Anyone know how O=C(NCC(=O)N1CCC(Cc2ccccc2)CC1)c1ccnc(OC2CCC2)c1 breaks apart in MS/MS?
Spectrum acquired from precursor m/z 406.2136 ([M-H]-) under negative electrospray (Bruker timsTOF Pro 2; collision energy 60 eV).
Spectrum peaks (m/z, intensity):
strong (>30%): 132.0333 93.0222 133.0406 148.0768 187.0879
medium (5-30%): 159.0562 91.0554 148.0273
CCS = 208.7
